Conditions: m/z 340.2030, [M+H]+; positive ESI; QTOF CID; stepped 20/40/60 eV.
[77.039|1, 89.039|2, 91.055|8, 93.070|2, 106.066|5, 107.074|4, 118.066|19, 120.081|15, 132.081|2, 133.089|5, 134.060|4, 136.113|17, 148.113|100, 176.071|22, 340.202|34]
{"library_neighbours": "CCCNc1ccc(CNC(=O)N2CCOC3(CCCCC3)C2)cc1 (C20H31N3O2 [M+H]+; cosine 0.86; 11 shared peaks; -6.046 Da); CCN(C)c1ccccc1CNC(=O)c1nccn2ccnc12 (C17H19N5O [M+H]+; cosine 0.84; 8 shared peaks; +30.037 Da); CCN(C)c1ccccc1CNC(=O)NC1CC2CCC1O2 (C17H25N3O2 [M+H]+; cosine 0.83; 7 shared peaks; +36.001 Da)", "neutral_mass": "339.1947", "formula": "C20H25N3O2", "name": "4-(acetamidomethyl)-N-({2-[ethyl(methyl)amino]phenyl}methyl)benzamide", "smiles": "CCN(C)c1ccccc1CNC(=O)c1ccc(CNC(C)=O)cc1"}
